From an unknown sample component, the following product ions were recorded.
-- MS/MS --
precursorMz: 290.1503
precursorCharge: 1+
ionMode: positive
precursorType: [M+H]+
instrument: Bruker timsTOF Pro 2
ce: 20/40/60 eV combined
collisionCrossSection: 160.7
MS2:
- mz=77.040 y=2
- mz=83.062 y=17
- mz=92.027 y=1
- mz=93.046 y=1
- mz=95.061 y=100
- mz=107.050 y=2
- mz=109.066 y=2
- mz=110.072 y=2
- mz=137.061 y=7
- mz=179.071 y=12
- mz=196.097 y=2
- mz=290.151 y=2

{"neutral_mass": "289.1426", "precursor_ion": "C15H20N3O3+", "fragments": "179.071 C10H11O3+; 137.061 C8H9O2+; 95.061 C5H7N2+; 83.062 C4H7N2+", "diagnostic_ions": "77.040 = phenyl", "formula": "C15H19N3O3", "rdbe": "8", "groups": "amide, methoxy, benzene ring, pyrazole", "smiles": "c1(CNC(=O)CCOc2ccc(OC)cc2)c[nH]nc1C", "name": "3-(4-methoxyphenoxy)-N-[(3-methyl-1H-pyrazol-4-yl)methyl]propanamide"}
